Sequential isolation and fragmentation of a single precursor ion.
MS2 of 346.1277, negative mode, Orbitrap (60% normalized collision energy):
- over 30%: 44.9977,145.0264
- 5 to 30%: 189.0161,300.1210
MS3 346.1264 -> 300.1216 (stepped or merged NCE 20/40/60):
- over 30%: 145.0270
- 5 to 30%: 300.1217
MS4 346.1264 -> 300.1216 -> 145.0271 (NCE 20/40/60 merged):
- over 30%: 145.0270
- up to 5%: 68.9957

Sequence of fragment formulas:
C16H19F3NO4- -(CH2O2)-> C15H17F3NO2- -(C8H13NO2)-> C7H4F3-
Precursor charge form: [M+HCOO]-. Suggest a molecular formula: C15H18F3NO2. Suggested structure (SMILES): CC1(CNC(=O)c2cccc(C(F)(F)F)c2)CCOCC1. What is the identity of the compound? N-[(4-methyloxan-4-yl)methyl]-3-(trifluoromethyl)benzamide.
